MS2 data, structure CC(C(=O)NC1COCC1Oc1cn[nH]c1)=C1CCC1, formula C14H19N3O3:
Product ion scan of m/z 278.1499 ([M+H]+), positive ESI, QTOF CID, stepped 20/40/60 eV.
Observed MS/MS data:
[77.0388,0.09]
[79.0547,0.38]
[81.0702,0.47]
[109.0655,1.00]
[150.0915,0.04]
[178.1229,0.12]
[278.1499,0.15]
Collision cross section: 161.8
